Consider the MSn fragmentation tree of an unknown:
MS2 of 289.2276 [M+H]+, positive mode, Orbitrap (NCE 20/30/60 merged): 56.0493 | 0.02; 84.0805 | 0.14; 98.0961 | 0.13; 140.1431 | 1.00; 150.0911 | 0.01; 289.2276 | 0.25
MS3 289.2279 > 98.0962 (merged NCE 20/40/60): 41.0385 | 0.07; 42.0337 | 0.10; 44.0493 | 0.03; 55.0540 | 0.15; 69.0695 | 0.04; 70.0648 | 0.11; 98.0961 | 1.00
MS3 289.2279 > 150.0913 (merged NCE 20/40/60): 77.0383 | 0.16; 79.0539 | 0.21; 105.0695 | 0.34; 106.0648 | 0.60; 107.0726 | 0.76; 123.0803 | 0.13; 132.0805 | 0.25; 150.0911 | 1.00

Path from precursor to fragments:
C18H29N2O+ -(C12H17NO)-> C6H12N+
C18H29N2O+ -(C9H17N)-> C9H12NO+
1. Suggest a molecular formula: C18H28N2O
2. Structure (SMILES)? CCCCN1CCCCC1C(=O)Nc1c(C)cccc1C
3. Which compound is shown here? Levobupivacaine
